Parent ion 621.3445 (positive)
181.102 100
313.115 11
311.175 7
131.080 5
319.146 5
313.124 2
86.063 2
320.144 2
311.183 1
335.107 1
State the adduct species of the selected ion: [2M+H]+. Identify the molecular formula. C19H22N2O2. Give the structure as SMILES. CC(NC(=O)C1COCCN1)c1ccc(-c2ccccc2)cc1. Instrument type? Bruker timsTOF Pro 2. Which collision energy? 40 eV. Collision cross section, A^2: 248.8.
